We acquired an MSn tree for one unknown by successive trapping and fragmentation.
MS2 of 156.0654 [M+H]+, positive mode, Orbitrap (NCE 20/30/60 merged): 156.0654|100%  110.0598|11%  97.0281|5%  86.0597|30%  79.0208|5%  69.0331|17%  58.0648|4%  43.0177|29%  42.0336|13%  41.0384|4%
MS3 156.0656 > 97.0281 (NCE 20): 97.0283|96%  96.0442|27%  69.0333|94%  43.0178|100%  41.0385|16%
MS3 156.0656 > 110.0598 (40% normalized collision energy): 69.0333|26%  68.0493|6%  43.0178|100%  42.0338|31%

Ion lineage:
C7H10NO3+ -(C2H5NO)-> C5H5O2+
C7H10NO3+ -(CH2O2)-> C6H8NO+
1. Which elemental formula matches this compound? C7H9NO3
2. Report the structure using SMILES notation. C(=O)(O)Cc1c(C)noc1C
